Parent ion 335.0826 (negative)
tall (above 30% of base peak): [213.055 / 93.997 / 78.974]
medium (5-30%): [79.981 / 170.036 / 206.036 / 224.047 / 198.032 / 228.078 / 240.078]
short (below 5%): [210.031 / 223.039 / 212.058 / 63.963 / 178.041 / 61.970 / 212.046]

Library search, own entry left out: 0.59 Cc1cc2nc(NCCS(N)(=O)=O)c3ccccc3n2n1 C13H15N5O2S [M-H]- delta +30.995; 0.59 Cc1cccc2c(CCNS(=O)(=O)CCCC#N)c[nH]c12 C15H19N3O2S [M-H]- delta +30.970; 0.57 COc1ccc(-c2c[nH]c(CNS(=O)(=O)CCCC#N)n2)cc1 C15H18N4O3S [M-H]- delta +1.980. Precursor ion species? [M-H]-. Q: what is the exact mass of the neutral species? 336.0892. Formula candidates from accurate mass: C11H23ClFO6P (-1.8 ppm), C14H16N4O4S (+1.9 ppm), C10H20F3N2O3PS (+4.3 ppm), C10H22ClFN2O5S (-6.9 ppm), C14H17ClN6S (-7.5 ppm); 95 CHNOPSFCl formulas within 10 ppm. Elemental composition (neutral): C14H16N4O4S. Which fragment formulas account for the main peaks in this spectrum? 240.078 C13H10N3O2-; 228.078 C12H10N3O2-; 224.047 C12H6N3O2-; 210.031 C11H4N3O2-; 206.036 C12H4N3O-; 93.997 CH4NO2S-; 79.981 H2NO2S-; 78.974 HNO2S-. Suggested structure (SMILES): c1nc2c(OC)cc(OC)cc2c(NCCS(N)(=O)=O)c1C#N. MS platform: Bruker timsTOF Pro 2. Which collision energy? 40 eV. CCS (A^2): 174.8.
